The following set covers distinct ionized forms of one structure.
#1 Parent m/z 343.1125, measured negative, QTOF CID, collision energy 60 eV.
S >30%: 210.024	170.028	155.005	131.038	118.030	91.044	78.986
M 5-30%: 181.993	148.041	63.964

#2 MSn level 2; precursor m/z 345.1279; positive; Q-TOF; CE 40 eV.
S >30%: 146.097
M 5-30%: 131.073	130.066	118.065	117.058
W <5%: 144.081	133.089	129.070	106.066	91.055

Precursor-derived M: 344.1198 from 343.1125 as [M-H]-, 344.1206 from 345.1279 as [M+H]+.
1. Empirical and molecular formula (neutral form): C18H20N2O3S
2. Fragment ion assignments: from the [M+H]+ precursor, 146.097 C10H12N+; 131.073 C9H9N+; 130.066 C9H8N+; 118.065 C8H8N+; 117.058 C8H7N+
3. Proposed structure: c1(S(C)(=O)=O)cccc(NC(=O)CN2c3ccccc3CC2C)c1
